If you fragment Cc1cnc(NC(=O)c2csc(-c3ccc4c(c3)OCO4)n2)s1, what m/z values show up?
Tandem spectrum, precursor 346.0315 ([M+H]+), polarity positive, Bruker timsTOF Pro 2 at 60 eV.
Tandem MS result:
ABUNDANT (>30%): 146.024,147.032,153.001,160.040. LESS ABUNDANT (5-30%): 104.050,121.029,146.006,148.023,174.001,204.012,232.006. LOW ABUNDANCE (<5%): 77.039,97.011,102.034,122.990,130.029,154.997,172.040,229.008,230.013.
CCS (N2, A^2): 178.7
